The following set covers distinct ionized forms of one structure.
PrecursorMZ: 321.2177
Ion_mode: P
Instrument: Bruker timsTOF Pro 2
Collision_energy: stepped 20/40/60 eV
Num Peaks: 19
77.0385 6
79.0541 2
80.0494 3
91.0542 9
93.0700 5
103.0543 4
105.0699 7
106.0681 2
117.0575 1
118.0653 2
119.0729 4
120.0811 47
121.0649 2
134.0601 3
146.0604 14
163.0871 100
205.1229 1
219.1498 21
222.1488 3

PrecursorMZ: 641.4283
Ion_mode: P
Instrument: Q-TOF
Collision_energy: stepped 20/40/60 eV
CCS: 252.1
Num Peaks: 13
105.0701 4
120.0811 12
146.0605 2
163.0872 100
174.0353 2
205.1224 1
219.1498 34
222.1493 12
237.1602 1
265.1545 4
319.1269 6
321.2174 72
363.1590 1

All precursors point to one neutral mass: 320.2104 from 321.2177 as [M+H]+, 320.2105 from 641.4283 as [2M+H]+.
- Which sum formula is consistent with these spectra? C18H28N2O3
- For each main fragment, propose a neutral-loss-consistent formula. from the [M+H]+ precursor, 219.1498 C13H19N2O+, 163.0871 C9H11N2O+, 146.0604 C9H8NO+, 120.0811 C8H10N+, 91.0542 C7H7+
- SMILES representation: CC(C)(C)NC(=O)NCc1cccc(COC2CCOCC2)c1
